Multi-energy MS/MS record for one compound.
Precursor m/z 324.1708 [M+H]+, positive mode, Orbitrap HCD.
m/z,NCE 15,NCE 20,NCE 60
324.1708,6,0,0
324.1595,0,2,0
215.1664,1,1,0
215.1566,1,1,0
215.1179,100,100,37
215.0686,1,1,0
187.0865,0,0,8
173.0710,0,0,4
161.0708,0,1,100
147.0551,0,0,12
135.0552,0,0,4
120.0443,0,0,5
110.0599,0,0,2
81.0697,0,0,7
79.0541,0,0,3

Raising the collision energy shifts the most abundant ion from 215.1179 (C13H15N2O+) to 161.0708 (C9H9N2O+).
{"fragments": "215.1179 C13H15N2O+; 161.0708 C9H9N2O+; 147.0551 C8H7N2O+", "formula": "C19H21N3O2", "smiles": "Cc1cc(OCC2CCCN(c3nc4ccccc4o3)C2)ccn1"}
